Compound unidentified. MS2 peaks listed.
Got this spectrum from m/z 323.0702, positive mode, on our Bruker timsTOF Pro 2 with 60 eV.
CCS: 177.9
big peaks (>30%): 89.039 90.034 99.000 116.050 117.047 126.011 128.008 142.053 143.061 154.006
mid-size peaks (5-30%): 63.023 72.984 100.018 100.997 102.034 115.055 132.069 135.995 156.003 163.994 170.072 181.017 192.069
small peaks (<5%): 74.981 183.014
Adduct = [M+H]+
Formula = C17H11ClN4O
Rdbe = 14
Name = 7-chloro-4-[4-(1H-pyrazol-1-yl)phenoxy]quinazoline
Smiles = c1cc(Oc2ncnc3cc(Cl)ccc23)ccc1-n1cccn1
